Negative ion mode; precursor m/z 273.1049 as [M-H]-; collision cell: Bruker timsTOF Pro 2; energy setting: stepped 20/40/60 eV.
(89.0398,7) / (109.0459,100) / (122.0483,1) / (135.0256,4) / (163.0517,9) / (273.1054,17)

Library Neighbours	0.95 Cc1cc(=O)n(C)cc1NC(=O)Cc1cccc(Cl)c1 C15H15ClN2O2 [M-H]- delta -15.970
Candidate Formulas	C15H15FN2O2 (+1.5 ppm), C9H21Cl2FN4 (-2.0 ppm), C10H15F5N2O (+6.3 ppm), C10H18N4O3S (+8.1 ppm), C9H20ClFN2O4 (+9.5 ppm); 25 CHNOPSFCl formulas within 10 ppm
Formula	C15H15FN2O2
Precursor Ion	C15H14FN2O2-
Fragments	163.0517 C8H7N2O2-, 135.0256 C8H4FO-, 109.0459 C7H6F-, 89.0398 C7H5-
Smiles	Cc1cc(=O)n(C)cc1NC(=O)Cc1cccc(F)c1
